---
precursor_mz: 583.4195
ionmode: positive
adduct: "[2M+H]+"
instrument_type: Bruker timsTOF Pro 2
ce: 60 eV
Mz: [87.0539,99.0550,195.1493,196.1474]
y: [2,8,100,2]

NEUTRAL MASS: 291.2059
FORMULA: C15H25N5O
FRAGMENTS: 195.1493 C11H19N2O+, 99.0550 C4H7N2O+
SMILES: CCc1nncn1CCNC(=O)N1CCC2CCCCC21
